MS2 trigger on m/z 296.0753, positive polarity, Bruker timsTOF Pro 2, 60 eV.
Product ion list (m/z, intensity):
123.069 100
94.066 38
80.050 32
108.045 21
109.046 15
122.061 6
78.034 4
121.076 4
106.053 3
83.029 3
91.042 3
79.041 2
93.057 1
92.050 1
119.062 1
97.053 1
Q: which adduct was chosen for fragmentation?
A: [M+H]+
Q: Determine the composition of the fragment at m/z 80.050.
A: C5H6N+
Q: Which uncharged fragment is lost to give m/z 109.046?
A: C7H9NO3S
Q: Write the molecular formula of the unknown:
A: C14H14FNO3S
Q: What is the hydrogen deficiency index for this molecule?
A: 8
Q: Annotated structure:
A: Cn1ccc(CS(=O)(=O)Cc2ccc(F)cc2)cc1=O
